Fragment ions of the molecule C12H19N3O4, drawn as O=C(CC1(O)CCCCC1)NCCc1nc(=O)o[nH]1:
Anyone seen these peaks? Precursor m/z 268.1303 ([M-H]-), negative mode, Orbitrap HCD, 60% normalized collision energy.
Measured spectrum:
# strong (> 30 %)
128.046 [C4H6N3O2-] 41.998 [CNO-]
# medium (5–30 %)
55.030 [C2H3N2-]
# weak (≤ 5 %)
111.020 [C4H3N2O2-] 99.019 [C3H3N2O2-] 98.036 [C3H4N3O-] 58.029 [C2H4NO-]
